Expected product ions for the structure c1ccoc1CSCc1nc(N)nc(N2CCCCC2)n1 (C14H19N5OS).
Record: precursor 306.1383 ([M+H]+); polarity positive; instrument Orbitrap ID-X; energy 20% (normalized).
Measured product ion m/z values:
STRONG, above 30% of base peak: 81.0333 [C5H5O+]	306.1387 [C14H20N5OS+] | MEDIUM, 5-30%: 224.0968 [C9H14N5S+] | WEAK, below 5%: 193.1324
